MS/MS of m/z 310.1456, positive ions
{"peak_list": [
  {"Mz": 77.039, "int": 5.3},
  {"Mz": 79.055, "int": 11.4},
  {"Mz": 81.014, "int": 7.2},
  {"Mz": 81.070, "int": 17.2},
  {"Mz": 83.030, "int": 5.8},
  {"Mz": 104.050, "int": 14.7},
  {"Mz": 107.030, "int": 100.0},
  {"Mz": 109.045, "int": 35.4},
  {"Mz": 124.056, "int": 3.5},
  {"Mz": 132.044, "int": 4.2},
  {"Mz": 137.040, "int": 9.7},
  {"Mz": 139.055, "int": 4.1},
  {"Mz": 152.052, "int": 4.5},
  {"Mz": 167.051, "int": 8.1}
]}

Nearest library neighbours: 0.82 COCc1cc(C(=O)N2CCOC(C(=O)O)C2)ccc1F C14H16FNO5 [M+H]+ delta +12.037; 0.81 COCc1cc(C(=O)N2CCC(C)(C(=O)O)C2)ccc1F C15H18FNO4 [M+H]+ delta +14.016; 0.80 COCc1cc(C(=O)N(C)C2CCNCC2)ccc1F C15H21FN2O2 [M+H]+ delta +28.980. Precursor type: [M+H]+. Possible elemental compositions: C17H16FN5 (-2.1 ppm), C16H20FNO4 (+2.2 ppm), C13H20N5O2P (+9.3 ppm); 29 CHNOPSFCl formulas within 10 ppm. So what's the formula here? C16H20FNO4. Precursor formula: C16H21FNO4+. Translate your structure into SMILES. COCc1cc(C(=O)NC2CCC(C(=O)O)CC2)ccc1F. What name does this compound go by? 4-[4-fluoro-3-(methoxymethyl)benzamido]cyclohexane-1-carboxylic acid. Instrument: Bruker timsTOF Pro 2. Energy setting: 60 eV. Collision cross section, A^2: 177.3.
